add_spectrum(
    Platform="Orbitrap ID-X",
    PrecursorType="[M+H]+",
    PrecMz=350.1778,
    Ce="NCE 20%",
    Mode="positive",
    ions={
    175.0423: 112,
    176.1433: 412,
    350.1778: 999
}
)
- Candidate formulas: C12H21F6N5 (+1.2 ppm), C19H27NO3S (-1.8 ppm), C12H27N7OS2 (-3.8 ppm), C19H25ClFN3 (-4.5 ppm), C19H24FNO4 (+4.5 ppm); 19 CHNOPSFCl formulas within 5 ppm
- Neutral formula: C19H27NO3S
- Annotated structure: O=C(CC1CCCS(=O)(=O)C1)N1CCC(Cc2ccccc2)CC1
